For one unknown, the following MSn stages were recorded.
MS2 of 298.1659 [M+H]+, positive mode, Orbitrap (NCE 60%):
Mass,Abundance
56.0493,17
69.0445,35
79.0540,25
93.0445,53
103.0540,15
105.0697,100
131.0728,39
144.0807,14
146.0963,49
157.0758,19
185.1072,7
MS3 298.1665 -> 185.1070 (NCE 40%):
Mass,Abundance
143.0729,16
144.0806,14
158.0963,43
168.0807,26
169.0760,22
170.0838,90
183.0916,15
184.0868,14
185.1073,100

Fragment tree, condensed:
C16H20N5O+ -(C4H7N3O)-> C12H13N2+
1. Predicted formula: C16H19N5O
2. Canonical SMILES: Cc1ccc(C)c(-n2ncc(NCc3noc(C)n3)c2C)c1
